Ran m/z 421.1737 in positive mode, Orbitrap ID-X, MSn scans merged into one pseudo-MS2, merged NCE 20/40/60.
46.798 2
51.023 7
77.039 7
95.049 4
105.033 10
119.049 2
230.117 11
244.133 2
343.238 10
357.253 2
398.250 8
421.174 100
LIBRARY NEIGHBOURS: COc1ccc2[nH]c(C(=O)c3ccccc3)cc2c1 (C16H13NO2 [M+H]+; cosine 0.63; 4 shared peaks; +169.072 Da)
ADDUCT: [M+Na]+
FORMULA: C22H26N2O5
PRECURSOR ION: C22H26N2NaO5+
RDBE: 11
SMILES: COCCCn1c(C2CCCCC2)nc2oc3cc(OC)ccc3c(=O)c2c1=O
